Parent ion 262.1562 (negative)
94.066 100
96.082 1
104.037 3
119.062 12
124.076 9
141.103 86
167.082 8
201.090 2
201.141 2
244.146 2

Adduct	[M-H]-
Formula	C14H21N3O2
Groups	amide
Smiles	CCc1[nH]ccc1C(=O)NC1(C(N)=O)CCCCC1
Name	N-(1-carbamoylcyclohexyl)-2-ethyl-1H-pyrrole-3-carboxamide
Instrument	Bruker timsTOF Pro 2
Collision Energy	40 eV
Ccs	165.3
